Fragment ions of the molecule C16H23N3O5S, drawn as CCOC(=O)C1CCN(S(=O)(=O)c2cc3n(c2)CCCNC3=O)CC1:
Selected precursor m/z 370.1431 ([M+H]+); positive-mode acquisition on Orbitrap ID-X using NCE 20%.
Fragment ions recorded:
82.065 <23> [C5H8N+]  133.076 <109> [C8H9N2+]  156.102 <48> [C8H14NO2+]  158.117 <47> [C8H16NO2+]  164.037 <47> [C5H10NO3S+]  192.069 <97> [C7H14NO3S+]  213.033 <334> [C8H9N2O3S+]  220.064 <230> [C8H14NO4S+]  242.059 <102> [C9H12N3O3S+]  296.106 <691> [C13H18N3O3S+]  324.101 <1000> [C14H18N3O4S+]  370.143 <462> [C16H24N3O5S+]
